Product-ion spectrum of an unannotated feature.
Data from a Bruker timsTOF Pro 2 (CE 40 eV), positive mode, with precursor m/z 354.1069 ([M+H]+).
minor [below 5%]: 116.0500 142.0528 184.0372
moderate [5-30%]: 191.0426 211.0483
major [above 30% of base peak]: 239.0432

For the [M+H]+ case the neutral comes to 354.1069 - 1.0073 = 353.0996 Da.
Candidate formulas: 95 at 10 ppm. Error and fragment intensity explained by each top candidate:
C11H12FN9O4 0.0 ppm, 100%
C16H14F3N3O3 +2.5 ppm, 100%
C14H11N9O3 +3.2 ppm, 100%
The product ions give C16H14F3N3O3 and C14H11N9O3 the same support; formula: C16H14F3N3O3 (+2.5 ppm, RDBE 10).
Identify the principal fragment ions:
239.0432 C11H6F3N2O+, loss of C5H9NO2
211.0483 C10H6F3N2+, loss of C6H9NO3
Fragment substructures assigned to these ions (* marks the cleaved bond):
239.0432 *C(=O)c1ccc(-n2ccc(C(F)(F)F)n2)cc1
211.0483 *c1ccc(-n2ccc(C(F)(F)F)n2)cc1
Assigned: 1-{4-[3-(trifluoromethyl)-1H-pyrazol-1-yl]benzoyl}pyrrolidine-2-carboxylic acid / C16H14F3N3O3 / O=C(O)C1CCCN1C(=O)c1ccc(-n2ccc(C(F)(F)F)n2)cc1
